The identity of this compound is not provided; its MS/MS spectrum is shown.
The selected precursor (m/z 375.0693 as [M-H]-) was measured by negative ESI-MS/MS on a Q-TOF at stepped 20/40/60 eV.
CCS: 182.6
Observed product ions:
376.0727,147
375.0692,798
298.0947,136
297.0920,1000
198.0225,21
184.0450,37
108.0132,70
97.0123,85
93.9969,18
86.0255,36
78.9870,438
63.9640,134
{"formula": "C14H20N2O6S2", "rdbe": "6", "smiles": "Cc1ccc(C(=O)N2CCOC(CN(CC(=O)O)S(C)(=O)=O)C2)s1"}
